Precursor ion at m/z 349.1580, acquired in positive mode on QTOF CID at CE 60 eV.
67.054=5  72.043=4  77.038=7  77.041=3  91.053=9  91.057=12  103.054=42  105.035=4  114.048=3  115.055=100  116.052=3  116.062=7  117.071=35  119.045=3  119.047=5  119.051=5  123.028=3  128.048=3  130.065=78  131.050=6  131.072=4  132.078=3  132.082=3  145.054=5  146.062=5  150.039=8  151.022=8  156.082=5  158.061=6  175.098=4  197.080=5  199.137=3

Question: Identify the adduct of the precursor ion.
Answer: [M+H]+
Question: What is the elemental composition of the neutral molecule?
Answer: C18H24N2O3S
Question: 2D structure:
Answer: CN(C)S(=O)(=O)c1cccc2c1CCN(C(=O)CC1C=CCC1)C2
Question: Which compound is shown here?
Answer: 2-[2-(cyclopent-2-en-1-yl)acetyl]-N,N-dimethyl-1,2,3,4-tetrahydroisoquinoline-5-sulfonamide
